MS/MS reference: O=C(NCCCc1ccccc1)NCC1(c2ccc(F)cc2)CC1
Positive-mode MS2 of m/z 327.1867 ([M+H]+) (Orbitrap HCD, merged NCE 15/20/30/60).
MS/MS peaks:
327.187 (192), 166.103 (999), 149.076 (119), 137.063 (73), 129.070 (20), 124.055 (91), 109.044 (378), 91.054 (66), 70.065 (27)
